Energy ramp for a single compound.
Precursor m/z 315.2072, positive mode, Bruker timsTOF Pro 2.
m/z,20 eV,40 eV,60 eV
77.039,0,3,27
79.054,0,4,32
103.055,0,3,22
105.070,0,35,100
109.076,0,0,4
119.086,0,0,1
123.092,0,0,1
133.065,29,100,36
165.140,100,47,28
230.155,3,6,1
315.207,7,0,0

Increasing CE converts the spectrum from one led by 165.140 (C10H17N2+) to one led by 105.070 (C8H9+).
Ion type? [M+H]+. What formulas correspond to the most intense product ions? 165.140 C10H17N2+, 133.065 C9H9O+, 105.070 C8H9+, 103.055 C8H7+, 79.054 C6H7+, 77.039 C6H5+. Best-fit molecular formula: C19H26N2O2. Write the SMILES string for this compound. Cc1ccc(C(=O)N2CCCCC2CN2CCCC2=O)cc1C.
